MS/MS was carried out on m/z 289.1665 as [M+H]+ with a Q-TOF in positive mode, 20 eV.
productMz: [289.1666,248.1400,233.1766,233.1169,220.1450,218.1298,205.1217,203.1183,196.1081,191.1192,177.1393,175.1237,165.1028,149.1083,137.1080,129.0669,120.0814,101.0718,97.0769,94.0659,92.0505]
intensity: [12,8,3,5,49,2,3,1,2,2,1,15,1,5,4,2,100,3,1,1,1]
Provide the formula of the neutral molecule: C15H20N4O2
SMILES: Cc1ccnc(C(C)N2CC(OCc3nc(C)no3)C2)c1
Identified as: 4-methyl-2-(1-{3-[(3-methyl-1,2,4-oxadiazol-5-yl)methoxy]azetidin-1-yl}ethyl)pyridine
